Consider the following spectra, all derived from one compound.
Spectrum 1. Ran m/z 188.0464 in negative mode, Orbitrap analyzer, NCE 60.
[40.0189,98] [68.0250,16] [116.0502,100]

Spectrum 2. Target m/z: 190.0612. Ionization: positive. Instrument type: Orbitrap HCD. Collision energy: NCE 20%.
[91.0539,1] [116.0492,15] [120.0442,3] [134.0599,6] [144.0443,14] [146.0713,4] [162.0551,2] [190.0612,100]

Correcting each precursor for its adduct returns 189.0537 from 188.0464 as [M-H]-; 189.0539 from 190.0612 as [M+H]+.
Deduce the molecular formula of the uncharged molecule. C9H7N3O2. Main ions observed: from the [M+H]+ precursor, 146.0713 C8H8N3+. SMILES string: O=C(O)c1ccccc1-n1ccnn1. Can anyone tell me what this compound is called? 2-(1H-1,2,3-TRIAZOL-1-YL)BENZOIC ACID.
